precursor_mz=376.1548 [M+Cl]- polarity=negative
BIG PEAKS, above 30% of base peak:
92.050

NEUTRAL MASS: 341.1852
CANDIDATE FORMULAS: C18H23N5O2 (+0.7 ppm), C15H32FNO2S2 (-1.3 ppm), C12H29Cl2N7 (-2.2 ppm), C15H24FN5O3 (-2.7 ppm), C17H28ClN3O2 (-4.7 ppm); 16 CHNOPSFCl formulas within 5 ppm
FORMULA: C18H23N5O2
SMILES: CN(C(=O)C1CCCN(C(=O)Nc2ccccc2)C1)c1cnn(C)c1
INSTRUMENT: Orbitrap ID-X
COLLISION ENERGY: NCE 60%
